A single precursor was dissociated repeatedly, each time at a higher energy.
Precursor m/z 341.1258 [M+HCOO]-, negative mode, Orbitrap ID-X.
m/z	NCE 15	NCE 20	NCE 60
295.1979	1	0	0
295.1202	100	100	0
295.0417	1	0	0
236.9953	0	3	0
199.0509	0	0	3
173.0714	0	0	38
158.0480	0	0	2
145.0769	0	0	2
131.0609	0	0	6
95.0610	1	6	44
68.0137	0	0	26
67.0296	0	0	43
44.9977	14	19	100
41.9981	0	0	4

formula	C16H16N4O2
smiles	CCn1cc(C(=O)Nc2cc(-c3ncco3)ccc2C)cn1
name	1-ethyl-N-[2-methyl-5-(1,3-oxazol-2-yl)phenyl]-1H-pyrazole-4-carboxamide
